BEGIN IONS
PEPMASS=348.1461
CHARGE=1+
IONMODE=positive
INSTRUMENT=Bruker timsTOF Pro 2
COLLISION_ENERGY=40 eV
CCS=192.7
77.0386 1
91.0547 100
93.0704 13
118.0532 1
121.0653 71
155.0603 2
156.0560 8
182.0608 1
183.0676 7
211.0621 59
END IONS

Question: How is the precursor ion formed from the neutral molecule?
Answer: [M+H]+
Question: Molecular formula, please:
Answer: C19H17N5O2
Question: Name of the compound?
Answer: 4-(5-amino-4-cyano-1H-pyrazol-1-yl)-N-[(2-methoxyphenyl)methyl]benzamide
Question: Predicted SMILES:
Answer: COc1ccccc1CNC(=O)c1ccc(-n2ncc(C#N)c2N)cc1
